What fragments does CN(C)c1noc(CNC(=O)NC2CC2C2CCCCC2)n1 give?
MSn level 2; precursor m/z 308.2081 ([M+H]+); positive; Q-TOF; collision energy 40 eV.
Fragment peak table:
over 30%: [169.072 [C6H9N4O2+] 126.066 [C5H8N3O+] 114.066 [C4H8N3O+] 81.070 [C6H9+] 71.061 [C3H7N2+]]
5 to 30%: [143.094 [C5H11N4O+] 141.077 [C5H9N4O+] 128.070 126.030 [C4H4N3O2+] 123.117 [C9H15+] 112.051 [C4H6N3O+] 98.072 [C4H8N3+] 87.056 [C3H7N2O+] 86.072 [C3H8N3+] 79.055 [C6H7+] 67.055 [C5H7+]]
CCS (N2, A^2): 263.3
